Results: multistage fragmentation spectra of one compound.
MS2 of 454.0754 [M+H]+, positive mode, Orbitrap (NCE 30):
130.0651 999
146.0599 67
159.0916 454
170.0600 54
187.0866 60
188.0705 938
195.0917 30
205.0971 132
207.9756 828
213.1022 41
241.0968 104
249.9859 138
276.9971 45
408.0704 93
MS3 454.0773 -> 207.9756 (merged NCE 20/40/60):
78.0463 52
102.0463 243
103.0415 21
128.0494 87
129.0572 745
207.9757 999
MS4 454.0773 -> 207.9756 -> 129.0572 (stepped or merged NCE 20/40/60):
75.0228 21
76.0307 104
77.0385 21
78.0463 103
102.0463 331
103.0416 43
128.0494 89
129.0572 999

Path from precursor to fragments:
C22H21BrN3O3+ -(C13H14N2O3)-> C9H7BrN+ -(Br)-> C9H7N+
{"formula": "C22H20BrN3O3", "smiles": "O=C(CCn1ccc2c(Br)cccc21)NC(Cc1c[nH]c2ccccc12)C(=O)O"}
